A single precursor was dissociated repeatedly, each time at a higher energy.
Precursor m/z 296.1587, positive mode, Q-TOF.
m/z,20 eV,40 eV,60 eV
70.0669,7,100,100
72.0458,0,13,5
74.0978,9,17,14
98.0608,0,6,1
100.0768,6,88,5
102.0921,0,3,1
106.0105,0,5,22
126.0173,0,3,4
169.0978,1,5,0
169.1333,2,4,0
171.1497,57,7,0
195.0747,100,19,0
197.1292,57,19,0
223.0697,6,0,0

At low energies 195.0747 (C7H10F3N2O+) dominates the spectrum; 70.0669 (C4H8N+) does so at high energies.
1. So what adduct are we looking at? [M+H]+
2. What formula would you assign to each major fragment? 197.1292 C10H17N2O2+; 195.0747 C7H10F3N2O+; 171.1497 C9H19N2O+; 106.0105 C3H2F2NO+; 100.0768 C5H10NO+; 74.0978 C4H12N+; 72.0458 C3H6NO+; 70.0669 C4H8N+
3. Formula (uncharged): C12H20F3N3O2
4. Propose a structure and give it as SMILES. CCN(CC)C(=O)C1CCCN1C(=O)NCC(F)(F)F
